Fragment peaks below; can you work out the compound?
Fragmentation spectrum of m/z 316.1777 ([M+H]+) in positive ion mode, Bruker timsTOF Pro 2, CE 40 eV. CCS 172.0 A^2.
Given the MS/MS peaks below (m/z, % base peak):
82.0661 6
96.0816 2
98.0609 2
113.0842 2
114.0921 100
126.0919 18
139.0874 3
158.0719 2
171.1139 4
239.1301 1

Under [M+H]+, neutral M equals 316.1777 - 1.0073 = 315.1704 Da.
Only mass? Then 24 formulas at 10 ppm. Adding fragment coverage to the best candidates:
C13H22FN5O3 -0.8 ppm, 100%
C14H26N3O3P -2.4 ppm, 99%
C16H21N5O2 +2.9 ppm, 100%
Result: C16H21N5O2 (+2.9 ppm, RDBE 9). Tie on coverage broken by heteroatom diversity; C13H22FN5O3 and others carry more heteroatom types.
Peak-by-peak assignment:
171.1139 C8H15N2O2+, loss of C8H7N3
126.0919 C7H12NO+, loss of C9H10N4O
114.0921 C6H12NO+, loss of C10H10N4O
82.0661 C5H8N+, loss of C11H14N4O2
Compound: 2-(methoxymethyl)-1-[(1-phenyl-1H-1,2,4-triazol-5-yl)methyl]pyrrolidine-2-carboxamide. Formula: C16H21N5O2. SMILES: COCC1(C(N)=O)CCCN1Cc1ncnn1-c1ccccc1.
Record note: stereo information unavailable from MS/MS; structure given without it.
